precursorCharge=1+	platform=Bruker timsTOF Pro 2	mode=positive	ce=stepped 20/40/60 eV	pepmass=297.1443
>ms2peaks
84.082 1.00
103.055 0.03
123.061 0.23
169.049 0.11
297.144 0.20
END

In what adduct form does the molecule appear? [M+H]+. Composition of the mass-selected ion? C15H22FN2OS+. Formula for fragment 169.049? C9H10FS+. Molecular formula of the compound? C15H21FN2OS. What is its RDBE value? 6. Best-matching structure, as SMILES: c1c(F)ccc(CNC(=O)C2CCCCN2)c1CSC.
